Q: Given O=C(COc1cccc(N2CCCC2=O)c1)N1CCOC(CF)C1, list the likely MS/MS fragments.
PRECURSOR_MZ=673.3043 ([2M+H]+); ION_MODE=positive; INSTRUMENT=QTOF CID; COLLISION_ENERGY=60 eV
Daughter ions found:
- >30%: 132.0819,190.0867,337.1553
- 5-30%: 112.0785,122.0603,160.0755,218.0809
Ion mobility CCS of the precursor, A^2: 242.9
